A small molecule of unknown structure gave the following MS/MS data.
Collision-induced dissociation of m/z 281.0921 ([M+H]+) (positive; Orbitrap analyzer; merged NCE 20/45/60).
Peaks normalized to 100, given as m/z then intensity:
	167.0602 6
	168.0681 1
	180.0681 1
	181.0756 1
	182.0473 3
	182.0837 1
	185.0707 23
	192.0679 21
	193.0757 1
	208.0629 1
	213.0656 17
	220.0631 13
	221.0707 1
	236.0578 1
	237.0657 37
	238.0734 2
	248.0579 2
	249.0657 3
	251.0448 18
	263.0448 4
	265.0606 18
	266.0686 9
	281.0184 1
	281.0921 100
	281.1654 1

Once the [M+H]+ adduct is accounted for, M = 281.0921 - 1.0073 = 280.0848 Da.
Exam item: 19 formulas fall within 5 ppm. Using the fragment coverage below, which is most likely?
C16H12N2O3 +0.1 ppm, 98%
C7H14FN6O3P -0.3 ppm, 98%
C8H14ClFN6O2 -0.9 ppm, 79%
C9H17F4O3P -1.1 ppm, 71%
Parsimony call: C16H12N2O3 (+0.1 ppm, RDBE 12) beats C7H14FN6O3P, which covers the fragments equally but needs more heteroatom kinds.
So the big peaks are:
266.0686 C15H10N2O3+, loss of a methyl radical (CH3)
265.0606 C15H9N2O3+, loss of CH4
251.0448 C14H7N2O3+, loss of C2H6
237.0657 C14H9N2O2+, loss of C2H4O
220.0631 C14H8N2O+, loss of C2H5O2
192.0679 C13H8N2+, loss of C3H5O3
Interpreted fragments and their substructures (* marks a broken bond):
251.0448 *Oc1c(O*)c2nccc3c4ccccc4n(c1=O)c23
220.0631 *c1c(*)c2nccc3c4ccccc4n(c1=O)c23
Best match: 4,5-DIMETHOXYCANTHIN-6-ONE (C16H12N2O3), SMILES COc1c(OC)c2nccc3c4ccccc4n(c1=O)c23
